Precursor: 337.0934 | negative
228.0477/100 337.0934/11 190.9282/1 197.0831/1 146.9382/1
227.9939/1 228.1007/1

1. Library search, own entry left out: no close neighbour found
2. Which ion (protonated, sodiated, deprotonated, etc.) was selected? [M-H]-
3. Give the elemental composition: C18H15FN4S
4. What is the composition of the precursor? C18H14FN4S-
5. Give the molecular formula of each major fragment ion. 228.0477 C11H8N4S-
6. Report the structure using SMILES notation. Cn1c(SCc2ccc(F)cc2)nnc1-c1c[nH]c2ccccc12
7. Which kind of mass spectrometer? Orbitrap ID-X
8. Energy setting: NCE 15
